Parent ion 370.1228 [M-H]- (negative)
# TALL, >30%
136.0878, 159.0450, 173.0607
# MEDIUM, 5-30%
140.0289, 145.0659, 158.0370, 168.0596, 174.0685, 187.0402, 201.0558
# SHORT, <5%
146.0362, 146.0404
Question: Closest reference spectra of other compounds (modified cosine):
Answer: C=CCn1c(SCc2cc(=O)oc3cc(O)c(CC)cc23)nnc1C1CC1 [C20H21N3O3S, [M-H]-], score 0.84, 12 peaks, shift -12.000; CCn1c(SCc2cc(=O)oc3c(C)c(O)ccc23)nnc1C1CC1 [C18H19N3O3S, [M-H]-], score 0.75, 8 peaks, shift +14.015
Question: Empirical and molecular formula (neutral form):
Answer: C19H21N3O3S
Question: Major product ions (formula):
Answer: 201.0558 C12H9O3-, 173.0607 C11H9O2-, 168.0596 C7H10N3S-, 159.0450 C10H7O2-, 136.0878 C7H10N3-
Question: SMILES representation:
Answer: c1(SCc2cc(=O)oc3cc(O)c(CC)cc23)nnc(C2CC2)n1CC
Question: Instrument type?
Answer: Bruker timsTOF Pro 2
Question: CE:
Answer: 60 eV
Question: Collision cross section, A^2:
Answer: 183.6
